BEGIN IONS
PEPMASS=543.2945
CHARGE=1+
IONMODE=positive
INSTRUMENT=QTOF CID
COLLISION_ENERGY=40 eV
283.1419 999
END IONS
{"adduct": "[2M+Na]+", "formula": "C15H20N2O2", "fragments": "283.1419 C15H20N2NaO2+"}
